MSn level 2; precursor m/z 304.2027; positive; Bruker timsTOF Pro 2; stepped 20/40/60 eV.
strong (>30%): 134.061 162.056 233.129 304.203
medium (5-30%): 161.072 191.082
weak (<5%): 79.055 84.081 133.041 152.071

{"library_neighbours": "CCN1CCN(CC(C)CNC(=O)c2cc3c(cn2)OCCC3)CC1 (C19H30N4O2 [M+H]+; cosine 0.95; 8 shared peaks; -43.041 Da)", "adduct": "[M+H]+", "formula": "C17H25N3O2", "precursor_ion": "C17H26N3O2+", "fragments": "233.129 C13H17N2O2+; 191.082 C10H11N2O2+; 162.056 C9H8NO2+; 161.072 C9H9N2O+; 134.061 C8H8NO+", "name": "N-[2-methyl-3-(pyrrolidin-1-yl)propyl]-2H,3H,4H-pyrano[2,3-c]pyridine-6-carboxamide", "smiles": "CC(CNC(=O)c1cc2c(cn1)OCCC2)CN1CCCC1"}
